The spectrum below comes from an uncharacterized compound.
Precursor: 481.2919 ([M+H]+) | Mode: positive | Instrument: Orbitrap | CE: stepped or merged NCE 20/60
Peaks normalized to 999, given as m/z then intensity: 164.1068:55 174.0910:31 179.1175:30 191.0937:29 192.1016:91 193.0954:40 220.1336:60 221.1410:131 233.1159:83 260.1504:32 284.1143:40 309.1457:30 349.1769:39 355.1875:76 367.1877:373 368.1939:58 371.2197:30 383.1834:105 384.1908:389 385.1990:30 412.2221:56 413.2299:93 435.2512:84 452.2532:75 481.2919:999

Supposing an [M+H]+ ion, M works out to 481.2919 - 1.0073 = 480.2846 Da.
Candidates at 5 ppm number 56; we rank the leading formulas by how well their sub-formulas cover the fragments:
C26H36N6O3 -0.6 ppm, 100%
C26H44N2O2S2 +0.4 ppm, 96%
C21H37ClN10O +1.2 ppm, 94%
C25H40N2O7 +2.2 ppm, 88%
C26H36N6O3 was retained as the molecular formula: -0.6 ppm, RDBE 12, best fragment agreement.
Fragment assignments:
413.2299 C21H29N6O3+, loss of C5H8
384.1908 C19H24N6O3+, loss of C7H13
383.1834 C19H23N6O3+, loss of C7H14
367.1877 C19H23N6O2+, loss of C7H14O
192.1016 C11H14NO2+, loss of C15H23N5O
Fragments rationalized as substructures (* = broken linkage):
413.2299 *N1CCC(=O)N(C)c2cnc(Nc3ccc(N4CCC(O)CC4)cc3OCC)nc21
384.1908 *Oc1cc(N2CCC(O)CC2)ccc1Nc1ncc2c(n1)N(*)CCC(=O)N2C
383.1834 *Oc1cc(N2CCC(O)CC2)ccc1Nc1ncc2c(n1)N(*)CCC(=O)N2C
367.1877 *c1cc(N2CCC(O)CC2)ccc1Nc1ncc2c(n1)N(*)CCC(=O)N2C
Everything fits Mps1-IN-2, C26H36N6O3, SMILES CCOc1cc(N2CCC(O)CC2)ccc1Nc1ncc2c(n1)N(C1CCCC1)CCC(=O)N2C.
